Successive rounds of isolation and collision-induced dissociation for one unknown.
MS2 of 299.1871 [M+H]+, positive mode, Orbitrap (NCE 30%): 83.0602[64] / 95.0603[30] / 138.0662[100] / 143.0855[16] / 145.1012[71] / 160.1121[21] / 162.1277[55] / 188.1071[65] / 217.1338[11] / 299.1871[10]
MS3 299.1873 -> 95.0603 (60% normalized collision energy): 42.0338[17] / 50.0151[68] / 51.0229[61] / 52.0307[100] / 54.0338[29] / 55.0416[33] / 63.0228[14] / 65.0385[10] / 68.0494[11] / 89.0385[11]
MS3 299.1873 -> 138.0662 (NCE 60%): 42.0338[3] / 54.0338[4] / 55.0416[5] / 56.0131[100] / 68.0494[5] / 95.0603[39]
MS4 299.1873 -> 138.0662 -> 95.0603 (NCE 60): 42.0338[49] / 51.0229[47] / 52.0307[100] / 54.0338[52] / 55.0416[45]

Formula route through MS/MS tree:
C17H23N4O+ -(C12H16N2O)-> C5H7N2+
C17H23N4O+ -(C11H15N)-> C6H8N3O+ -(CHNO)-> C5H7N2+
Question: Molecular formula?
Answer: C17H22N4O
Question: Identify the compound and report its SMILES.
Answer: n1(C)nccc1CNC(=O)N1CCC(Cc2ccccc2)C1
